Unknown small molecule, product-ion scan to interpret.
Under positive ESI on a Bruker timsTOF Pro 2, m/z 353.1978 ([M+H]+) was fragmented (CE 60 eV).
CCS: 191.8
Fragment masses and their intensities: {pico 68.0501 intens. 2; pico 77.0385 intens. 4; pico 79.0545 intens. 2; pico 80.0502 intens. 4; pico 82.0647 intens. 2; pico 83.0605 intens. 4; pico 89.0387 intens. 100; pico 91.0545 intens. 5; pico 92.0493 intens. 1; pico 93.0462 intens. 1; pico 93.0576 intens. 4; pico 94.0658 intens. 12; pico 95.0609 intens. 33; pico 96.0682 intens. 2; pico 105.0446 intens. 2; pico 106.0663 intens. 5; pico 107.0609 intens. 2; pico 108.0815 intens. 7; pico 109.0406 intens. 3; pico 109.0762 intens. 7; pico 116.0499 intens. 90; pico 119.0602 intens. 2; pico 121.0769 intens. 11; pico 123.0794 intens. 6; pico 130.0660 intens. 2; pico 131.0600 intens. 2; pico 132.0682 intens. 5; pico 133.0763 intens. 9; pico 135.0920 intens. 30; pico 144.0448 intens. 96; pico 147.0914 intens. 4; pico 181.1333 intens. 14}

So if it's [M+H]+, the molecule itself is 353.1978 - 1.0073 = 352.1905 Da.
formula_candidates=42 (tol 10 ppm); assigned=C20H24N4O2; error=+1.7 ppm; rdbe=11
Peak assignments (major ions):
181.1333 C10H17N2O+, loss of C10H8N2O
144.0448 C9H6NO+, loss of C11H19N3O
135.0920 C8H11N2+, loss of C12H14N2O2
121.0769 C7H9N2+, loss of C13H16N2O2
116.0499 C8H6N+, loss of C12H19N3O2
95.0609 C5H7N2+, loss of C15H18N2O2
94.0658 C6H8N+, loss of C14H17N3O2
It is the C20H24N4O2 compound drawn as CCOCC1CN(C(=O)c2cc3ccccc3[nH]2)CC1c1cnn(C)c1.
